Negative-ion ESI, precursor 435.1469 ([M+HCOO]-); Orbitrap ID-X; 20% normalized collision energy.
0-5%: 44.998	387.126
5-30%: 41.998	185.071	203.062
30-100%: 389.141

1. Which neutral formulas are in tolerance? C22H19FN4O2 (-1.3 ppm), C23H23N2O2P (-2.6 ppm), C15H19FN10S (-3.1 ppm), C11H22ClF3N8O2 (-5.0 ppm); 62 CHNOPSFCl formulas within 5 ppm
2. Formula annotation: C22H19FN4O2
3. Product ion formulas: 389.141 C22H18FN4O2-, 185.071 C11H9N2O-, 41.998 CNO-
4. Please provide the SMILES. O=C(Cn1cnc(-c2ccc(F)cc2)cc1=O)NCCc1c[nH]c2ccccc12
